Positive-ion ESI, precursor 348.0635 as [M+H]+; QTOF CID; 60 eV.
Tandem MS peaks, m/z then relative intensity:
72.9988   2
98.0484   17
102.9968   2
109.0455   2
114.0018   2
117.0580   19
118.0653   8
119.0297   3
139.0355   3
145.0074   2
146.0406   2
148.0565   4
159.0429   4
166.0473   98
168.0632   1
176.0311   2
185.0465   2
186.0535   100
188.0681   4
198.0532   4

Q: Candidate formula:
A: C13H12F3N3O3S
Q: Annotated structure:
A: Cc1onc(N)c1S(=O)(=O)N1CCc2c1cccc2C(F)(F)F
